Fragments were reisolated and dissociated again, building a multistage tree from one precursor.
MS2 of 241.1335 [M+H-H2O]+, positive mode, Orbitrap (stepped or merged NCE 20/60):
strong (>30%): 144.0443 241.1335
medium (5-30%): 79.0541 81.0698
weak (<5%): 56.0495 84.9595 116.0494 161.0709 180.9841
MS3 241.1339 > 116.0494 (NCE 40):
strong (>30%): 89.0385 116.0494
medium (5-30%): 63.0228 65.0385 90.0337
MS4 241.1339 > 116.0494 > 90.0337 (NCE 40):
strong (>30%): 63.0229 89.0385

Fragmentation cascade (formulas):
C15H17N2O+ -(C7H11NO)-> C8H6N+ -(C2H2)-> C6H4N+
Predicted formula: C15H18N2O2. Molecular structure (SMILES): NCC1CCCC1NC(=O)c1cc2ccccc2o1.
